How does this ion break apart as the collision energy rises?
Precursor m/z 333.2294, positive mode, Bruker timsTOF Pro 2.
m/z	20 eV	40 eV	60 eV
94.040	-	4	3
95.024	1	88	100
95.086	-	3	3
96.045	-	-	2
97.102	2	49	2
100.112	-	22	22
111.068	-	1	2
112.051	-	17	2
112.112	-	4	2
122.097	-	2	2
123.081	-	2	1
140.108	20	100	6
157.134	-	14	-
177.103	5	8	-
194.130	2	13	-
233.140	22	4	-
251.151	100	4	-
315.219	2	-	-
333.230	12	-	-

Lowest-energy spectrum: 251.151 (C12H19N4O2+) on top. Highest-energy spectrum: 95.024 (C4H3N2O+) on top.
Precursor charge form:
[M+H]+
Assigned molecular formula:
C18H28N4O2
Resolved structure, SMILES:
C1CCCCC1n1ccc(C(=O)NC2C(=O)NCC2(CC)CC)n1
Structure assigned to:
1-cyclohexyl-N-(4,4-diethyl-2-oxopyrrolidin-3-yl)-1H-pyrazole-3-carboxamide
